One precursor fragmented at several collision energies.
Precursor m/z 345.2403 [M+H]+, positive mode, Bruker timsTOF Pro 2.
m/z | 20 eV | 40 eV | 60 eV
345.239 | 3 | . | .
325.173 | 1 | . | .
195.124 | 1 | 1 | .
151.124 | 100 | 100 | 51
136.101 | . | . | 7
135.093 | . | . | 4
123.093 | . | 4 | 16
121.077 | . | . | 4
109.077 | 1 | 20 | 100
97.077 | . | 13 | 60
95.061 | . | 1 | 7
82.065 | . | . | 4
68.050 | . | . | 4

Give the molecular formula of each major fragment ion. 151.124 C9H15N2+; 123.093 C7H11N2+; 97.077 C5H9N2+. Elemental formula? C18H28N6O. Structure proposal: n1c(C(C)(C)C)c(CN2CCN(c3cncc(OC)n3)CC2)cn1C. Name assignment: 2-{4-[(3-tert-butyl-1-methyl-1H-pyrazol-4-yl)methyl]piperazin-1-yl}-6-methoxypyrazine.
